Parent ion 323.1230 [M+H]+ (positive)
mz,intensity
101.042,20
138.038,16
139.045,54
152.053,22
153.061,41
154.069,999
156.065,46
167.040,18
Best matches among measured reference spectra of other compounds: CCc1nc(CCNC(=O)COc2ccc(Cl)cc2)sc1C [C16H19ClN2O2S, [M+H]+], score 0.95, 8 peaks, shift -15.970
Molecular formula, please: C16H19FN2O2S
The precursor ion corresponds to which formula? C16H20FN2O2S+
Assign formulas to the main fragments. 153.061 C8H11NS+; 139.045 C7H9NS+
SMILES: CCc1nc(CCNC(=O)COc2ccccc2F)sc1C
Which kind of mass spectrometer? Bruker timsTOF Pro 2
Energy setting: 40 eV
Collision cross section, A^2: 176.1
